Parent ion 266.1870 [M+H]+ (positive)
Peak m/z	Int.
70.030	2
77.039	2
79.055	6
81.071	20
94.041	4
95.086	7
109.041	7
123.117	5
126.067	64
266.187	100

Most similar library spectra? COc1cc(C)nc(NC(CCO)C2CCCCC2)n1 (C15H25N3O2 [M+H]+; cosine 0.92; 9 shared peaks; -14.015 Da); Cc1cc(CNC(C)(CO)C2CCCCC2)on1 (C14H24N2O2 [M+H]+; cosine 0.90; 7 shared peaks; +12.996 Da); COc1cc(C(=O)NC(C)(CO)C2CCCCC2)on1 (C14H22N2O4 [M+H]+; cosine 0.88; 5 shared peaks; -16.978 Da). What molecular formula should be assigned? C14H23N3O2. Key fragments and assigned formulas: 126.067 C5H8N3O+, 123.117 C9H15+, 109.041 C5H5N2O+, 95.086 C7H11+, 94.041 C4H4N3+, 81.071 C6H9+, 79.055 C6H7+. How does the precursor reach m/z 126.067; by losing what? C9H16O. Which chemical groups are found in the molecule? alcohol; methoxy; pyrimidine. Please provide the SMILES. COc1ccnc(NC(CCO)C2CCCCC2)n1. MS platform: Bruker timsTOF Pro 2. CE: stepped 20/40/60 eV. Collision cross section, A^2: 164.3.
